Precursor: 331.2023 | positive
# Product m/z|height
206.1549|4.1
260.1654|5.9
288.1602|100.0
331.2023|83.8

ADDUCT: [M+H]+
NEUTRAL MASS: 330.1943
CANDIDATE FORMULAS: C10H28FN6O3P (+1.7 ppm), C19H26N2O3 (+2.1 ppm), C18H31ClO3 (-3.5 ppm), C14H27ClN6O (+4.7 ppm), C17H23FN6 (-5.4 ppm); 25 CHNOPSFCl formulas within 10 ppm
FORMULA: C19H26N2O3
NAME: 1-methyl-4-[3-(3-phenylpropoxy)pyrrolidine-1-carbonyl]pyrrolidin-2-one
SMILES: CN1CC(C(=O)N2CCC(OCCCc3ccccc3)C2)CC1=O
INSTRUMENT: Bruker timsTOF Pro 2
COLLISION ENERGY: 20 eV
CCS: 174.0
